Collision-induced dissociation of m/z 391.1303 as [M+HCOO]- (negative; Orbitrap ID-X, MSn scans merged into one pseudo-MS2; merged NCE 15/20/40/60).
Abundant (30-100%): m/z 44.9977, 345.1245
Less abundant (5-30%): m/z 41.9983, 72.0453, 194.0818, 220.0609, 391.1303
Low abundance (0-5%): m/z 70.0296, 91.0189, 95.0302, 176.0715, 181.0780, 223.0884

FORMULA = C18H19FN2O4
SMILES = CC(O)(CNC(=O)NCc1ccc(F)cc1)c1ccc2c(c1)OCO2
